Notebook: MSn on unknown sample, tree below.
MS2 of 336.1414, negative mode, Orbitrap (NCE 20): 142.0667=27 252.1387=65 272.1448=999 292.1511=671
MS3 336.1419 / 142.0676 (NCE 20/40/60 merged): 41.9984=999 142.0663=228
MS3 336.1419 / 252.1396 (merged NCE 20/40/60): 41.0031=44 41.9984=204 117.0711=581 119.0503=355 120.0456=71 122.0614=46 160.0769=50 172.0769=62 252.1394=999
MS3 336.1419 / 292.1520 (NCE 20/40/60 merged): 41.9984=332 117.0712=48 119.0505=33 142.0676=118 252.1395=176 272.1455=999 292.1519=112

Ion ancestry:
C18H20F2NO3-, minus C11H11FO2 gives C7H9FNO-
C18H20F2NO3-, minus CH2F2O2 gives C17H18NO-
C18H20F2NO3-, minus CO2 gives C17H20F2NO-
{"adduct": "[M-H]-", "formula": "C18H21F2NO3", "smiles": "N1(C(=O)C2CCC(F)(F)CC2)CCC(C(=O)O)(c2ccccc2)C1", "name": "1-(4,4-difluorocyclohexanecarbonyl)-3-phenylpyrrolidine-3-carboxylic acid"}
